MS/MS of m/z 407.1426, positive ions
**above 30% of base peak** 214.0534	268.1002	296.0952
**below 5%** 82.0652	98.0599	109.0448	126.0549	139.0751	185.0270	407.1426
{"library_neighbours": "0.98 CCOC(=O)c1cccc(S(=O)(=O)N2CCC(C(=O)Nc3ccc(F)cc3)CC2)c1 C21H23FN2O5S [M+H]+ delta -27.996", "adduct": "[M+H]+", "formula": "C20H23FN2O4S", "groups": "amide; sulfonamide; benzene ring; piperidine; aryl fluoride", "smiles": "CCOc1cccc(S(=O)(=O)N2CCC(C(=O)Nc3ccc(F)cc3)CC2)c1", "instrument": "Orbitrap ID-X", "collision_energy": "NCE 20%"}
